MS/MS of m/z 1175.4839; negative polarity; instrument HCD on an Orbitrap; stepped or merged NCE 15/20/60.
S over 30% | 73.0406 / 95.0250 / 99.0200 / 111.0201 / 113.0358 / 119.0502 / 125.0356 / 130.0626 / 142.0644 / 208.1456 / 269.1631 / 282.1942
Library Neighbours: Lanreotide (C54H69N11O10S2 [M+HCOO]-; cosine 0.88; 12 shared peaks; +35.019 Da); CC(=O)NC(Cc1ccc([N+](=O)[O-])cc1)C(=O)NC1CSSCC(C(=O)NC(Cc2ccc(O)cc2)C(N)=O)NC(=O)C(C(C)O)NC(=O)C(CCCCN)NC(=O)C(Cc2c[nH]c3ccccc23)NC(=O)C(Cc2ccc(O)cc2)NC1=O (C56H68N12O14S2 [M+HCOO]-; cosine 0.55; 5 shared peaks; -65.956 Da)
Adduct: [M+HCOO]-
Formula: C57H70N12O9S2
Precursor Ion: C58H71N12O11S2-
Smiles: O=C1NC(Cc2c[nH]c3ccccc23)C(=O)NC(CCCCN)C(=O)NC(C(C)C)C(=O)NC(C(=O)NC(Cc2c[nH]c3ccccc23)C(N)=O)CSSCC(NC(=O)C(N)Cc2ccccc2)C(=O)NC1Cc1ccc(O)cc1
Name: Vapreotide
